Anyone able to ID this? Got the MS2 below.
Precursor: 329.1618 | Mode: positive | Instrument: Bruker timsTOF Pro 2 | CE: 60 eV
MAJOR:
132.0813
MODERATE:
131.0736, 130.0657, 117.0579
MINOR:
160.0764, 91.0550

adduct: [M+H]+
neutral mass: 328.1535
formula: C17H20N4O3
smiles: n1oc(C2CC(O)CN2C(=O)c2ccc3c(c2)N(C)CC3)nc1C
name: (3S,5R)-5-(3-methyl-1,2,4-oxadiazol-5-yl)-1-(1-methyl-2,3-dihydro-1H-indole-6-carbonyl)pyrrolidin-3-ol
